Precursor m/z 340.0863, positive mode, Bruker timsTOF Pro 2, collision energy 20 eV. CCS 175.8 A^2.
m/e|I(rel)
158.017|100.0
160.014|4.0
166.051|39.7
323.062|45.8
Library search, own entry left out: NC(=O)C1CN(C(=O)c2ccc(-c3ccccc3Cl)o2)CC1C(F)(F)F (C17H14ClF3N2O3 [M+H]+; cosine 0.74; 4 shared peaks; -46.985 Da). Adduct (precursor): [M+H]+. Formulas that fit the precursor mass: C15H15ClFN3O3 (+1.3 ppm), C9H17ClF3N3O5 (-5.5 ppm), C8H18ClN9S2 (-7.3 ppm); 87 CHNOPSFCl formulas within 10 ppm. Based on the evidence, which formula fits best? C15H15ClFN3O3. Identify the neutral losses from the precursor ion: H3N (ammonia) to 323.062. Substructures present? amide; lactam; benzene ring; aryl fluoride; aryl chloride. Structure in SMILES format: c1(F)cc(N2CC(C(=O)NC3(C(N)=O)CC3)CC2=O)ccc1Cl.
